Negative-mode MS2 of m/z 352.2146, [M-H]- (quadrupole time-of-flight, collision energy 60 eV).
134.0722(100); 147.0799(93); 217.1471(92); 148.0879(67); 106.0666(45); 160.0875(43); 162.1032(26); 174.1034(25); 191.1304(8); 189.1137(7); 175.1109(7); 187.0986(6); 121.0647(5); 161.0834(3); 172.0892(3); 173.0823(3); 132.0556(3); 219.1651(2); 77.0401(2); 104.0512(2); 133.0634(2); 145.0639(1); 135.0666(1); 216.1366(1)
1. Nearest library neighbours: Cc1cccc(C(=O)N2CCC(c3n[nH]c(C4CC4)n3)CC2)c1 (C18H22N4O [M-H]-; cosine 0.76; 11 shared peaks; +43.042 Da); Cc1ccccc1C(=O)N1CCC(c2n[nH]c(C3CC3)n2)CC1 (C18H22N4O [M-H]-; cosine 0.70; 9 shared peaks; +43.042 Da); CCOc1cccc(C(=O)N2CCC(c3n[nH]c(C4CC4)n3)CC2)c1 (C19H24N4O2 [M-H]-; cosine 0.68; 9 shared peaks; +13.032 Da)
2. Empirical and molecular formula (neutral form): C20H27N5O
3. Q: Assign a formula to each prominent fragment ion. 217.1471 C12H17N4-; 147.0799 C10H11O-; 134.0722 C7H8N3-
4. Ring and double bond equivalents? 10
5. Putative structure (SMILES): CC(C(=O)N(C)c1ccccc1)N1CCC(c2n[nH]c(C3CC3)n2)CC1
6. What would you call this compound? 2-[4-(5-cyclopropyl-1H-1,2,4-triazol-3-yl)piperidin-1-yl]-N-methyl-N-phenylpropanamide
